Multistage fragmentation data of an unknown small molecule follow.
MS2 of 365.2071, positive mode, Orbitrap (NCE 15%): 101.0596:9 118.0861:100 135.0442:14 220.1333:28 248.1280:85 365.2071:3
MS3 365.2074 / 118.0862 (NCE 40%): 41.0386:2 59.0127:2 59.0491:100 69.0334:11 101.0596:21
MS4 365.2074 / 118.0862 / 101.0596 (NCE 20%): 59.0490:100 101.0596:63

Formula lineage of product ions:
C19H29N2O5+, minus C14H17NO3 gives C5H12NO2+, minus H3N gives C5H9O2+
Which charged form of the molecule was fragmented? [M+H]+. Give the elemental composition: C19H28N2O5. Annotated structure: COC(=O)CCCNC(=O)C(CC(C)C)NC(=O)c1ccc(OC)cc1.
